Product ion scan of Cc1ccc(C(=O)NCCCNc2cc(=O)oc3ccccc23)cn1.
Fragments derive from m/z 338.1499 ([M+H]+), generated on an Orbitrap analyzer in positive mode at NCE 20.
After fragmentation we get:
mz,Abundance %
120.044,13
177.102,17
202.086,4
338.150,100
